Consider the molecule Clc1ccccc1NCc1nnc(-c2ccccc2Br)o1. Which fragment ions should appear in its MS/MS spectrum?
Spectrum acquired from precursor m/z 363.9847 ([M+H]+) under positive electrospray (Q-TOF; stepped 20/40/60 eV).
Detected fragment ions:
over 30%:
140.0267 [C7H7ClN+]
5 to 30%:
77.0386 [C6H5+], 182.9445, 224.9678, 363.9850 [C15H12BrClN3O+]
up to 5%:
104.0503 [C7H6N+], 154.9475 [C6H4Br+]
Ion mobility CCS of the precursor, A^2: 168.8
